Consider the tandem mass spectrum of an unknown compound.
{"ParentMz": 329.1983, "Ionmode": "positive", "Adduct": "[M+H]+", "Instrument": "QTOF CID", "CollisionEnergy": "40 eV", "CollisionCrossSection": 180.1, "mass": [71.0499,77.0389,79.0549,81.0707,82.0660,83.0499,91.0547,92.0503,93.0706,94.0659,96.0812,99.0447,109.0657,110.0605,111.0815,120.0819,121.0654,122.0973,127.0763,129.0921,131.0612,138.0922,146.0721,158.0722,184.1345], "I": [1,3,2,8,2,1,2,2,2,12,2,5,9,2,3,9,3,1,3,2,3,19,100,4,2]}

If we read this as [M+H]+, the neutral should be 329.1983 - 1.0073 = 328.1910 Da.
27 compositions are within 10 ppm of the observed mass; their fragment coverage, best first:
C15H25FN4O3 -0.1 ppm, 100%
C16H29N2O3P -1.7 ppm, 100%
C18H24N4O2 +3.3 ppm, 100%
C17H29ClN2O2 -2.2 ppm, 98%
C11H21FN10O +8.0 ppm, 95%
Tied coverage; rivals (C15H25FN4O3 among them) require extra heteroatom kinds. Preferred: C18H24N4O2, +3.3 ppm, RDBE 9.
Main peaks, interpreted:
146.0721 C8H8N3+, loss of C10H17NO2
138.0922 C8H12NO+, loss of C10H13N3O
120.0819 C8H10N+, loss of C10H15N3O2
109.0657 C7H9O+, loss of C11H16N4O
94.0659 C6H8N+, loss of C12H17N3O2
Confirmed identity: rac-(3R,4R)-3-ethoxy-N-[(4-phenyl-4H-1,2,4-triazol-3-yl)methyl]-5-oxaspiro[3.4]octan-1-amine, C18H24N4O2, CCOC1CC(NCc2nncn2-c2ccccc2)C12CCCO2
